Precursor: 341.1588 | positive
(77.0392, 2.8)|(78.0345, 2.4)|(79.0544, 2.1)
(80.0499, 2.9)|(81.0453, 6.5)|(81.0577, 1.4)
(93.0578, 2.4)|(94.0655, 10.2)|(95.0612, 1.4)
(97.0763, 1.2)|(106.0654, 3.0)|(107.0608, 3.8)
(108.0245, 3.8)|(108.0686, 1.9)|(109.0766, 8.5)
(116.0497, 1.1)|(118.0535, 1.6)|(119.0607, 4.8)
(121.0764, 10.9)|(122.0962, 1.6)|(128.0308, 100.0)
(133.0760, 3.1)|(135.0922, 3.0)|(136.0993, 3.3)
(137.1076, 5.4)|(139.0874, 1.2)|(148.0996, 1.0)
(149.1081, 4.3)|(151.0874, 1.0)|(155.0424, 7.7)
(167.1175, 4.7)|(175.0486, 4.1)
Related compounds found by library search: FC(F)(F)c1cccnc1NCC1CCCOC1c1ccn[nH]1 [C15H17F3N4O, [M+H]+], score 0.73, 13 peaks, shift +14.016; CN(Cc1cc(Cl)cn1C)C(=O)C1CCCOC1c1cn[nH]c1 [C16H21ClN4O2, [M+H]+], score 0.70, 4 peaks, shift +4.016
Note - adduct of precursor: [M+H]+
Identify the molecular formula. C16H19F3N4O
Label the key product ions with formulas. 167.1175 C9H15N2O+, 137.1076 C8H13N2+, 128.0308 C6H4F2N+, 121.0764 C7H9N2+, 119.0607 C7H7N2+, 109.0766 C6H9N2+, 94.0655 C6H8N+, 81.0453 C4H5N2+
What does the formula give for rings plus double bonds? 8
Functional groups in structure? pyridine; pyrazole; trifluoromethyl
Resolved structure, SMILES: CCn1cc(C2OCCC2CNc2ncccc2C(F)(F)F)cn1
Instrument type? Bruker timsTOF Pro 2
Which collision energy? 60 eV
CCS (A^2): 174.4
